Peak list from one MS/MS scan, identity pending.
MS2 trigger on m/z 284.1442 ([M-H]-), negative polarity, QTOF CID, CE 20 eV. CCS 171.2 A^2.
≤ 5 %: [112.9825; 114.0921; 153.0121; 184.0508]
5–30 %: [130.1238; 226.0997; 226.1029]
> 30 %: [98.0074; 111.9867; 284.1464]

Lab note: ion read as [M-H]-, so M = 284.1442 + 1.0073 = 285.1515 Da.
formula_candidates=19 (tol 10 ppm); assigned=C13H23N3O2S; error=+1.3 ppm; rdbe=4
Annotated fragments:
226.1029 C10H16N3OS-, loss of C3H6O
153.0121 C6H5N2OS-, loss of C7H17NO
130.1238 C7H16NO-, loss of C6H6N2OS
114.0921 C6H12NO-, loss of C7H10N2OS
98.0074 C4H4NS-, loss of C9H18N2O2
Candidate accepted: OC(C)(C)CN(C(=O)NCc1cnc(C)s1)C(C)C, C13H23N3O2S.
